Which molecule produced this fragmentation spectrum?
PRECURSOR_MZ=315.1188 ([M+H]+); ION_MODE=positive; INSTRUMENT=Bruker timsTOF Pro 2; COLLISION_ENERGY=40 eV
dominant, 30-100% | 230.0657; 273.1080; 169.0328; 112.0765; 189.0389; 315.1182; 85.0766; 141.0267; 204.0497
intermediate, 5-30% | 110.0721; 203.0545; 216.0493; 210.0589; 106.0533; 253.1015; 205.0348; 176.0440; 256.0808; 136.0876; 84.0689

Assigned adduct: [M+H]+. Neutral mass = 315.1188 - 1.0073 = 314.1115 Da.
The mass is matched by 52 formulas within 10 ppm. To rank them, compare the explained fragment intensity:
C13H18N2O7 +0.4 ppm, 100%
C12H13F3N6O +3.9 ppm, 100%
C14H22N2O2S2 -2.4 ppm, 99%
C14H19FN2O3S +4.7 ppm, 99%
C9H20ClFN6OS +7.4 ppm, 98%
Tied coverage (C12H13F3N6O / C13H18N2O7). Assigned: C12H13F3N6O | +3.9 ppm | RDBE 8
The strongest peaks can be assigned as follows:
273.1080 C10H12F3N6+, loss of ketene (C2H2O)
256.0808 C10H9F3N5+, loss of C2H5NO
230.0657 C8H7F3N5+, loss of C4H7NO
216.0493 C7H5F3N5+, loss of C5H9NO
210.0589 C8H6F2N5+, loss of C4H8FNO
204.0497 C6H5F3N5+, loss of C6H9NO
189.0389 C6H4F3N4+, loss of C6H10N2O
112.0765 C6H10NO+, loss of C6H4F3N5
85.0766 C4H9N2+, loss of C8H5F3N4O
What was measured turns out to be CC(=O)N1CCN(c2ccc3nnc(C(F)(F)F)n3n2)CC1, i.e. C12H13F3N6O.
